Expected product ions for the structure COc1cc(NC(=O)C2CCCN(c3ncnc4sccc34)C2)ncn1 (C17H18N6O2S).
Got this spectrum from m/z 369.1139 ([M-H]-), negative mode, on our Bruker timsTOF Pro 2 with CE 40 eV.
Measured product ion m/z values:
    109.0289; 0.47
    124.0516; 1.00 <C5H6N3O->
    149.0173; 0.03 <C7H5N2S->
    150.0134; 0.11 <C6H4N3S->
    176.0289; 0.29 <C8H6N3S->
    218.0748; 0.03 <C11H12N3S->
CCS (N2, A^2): 188.2
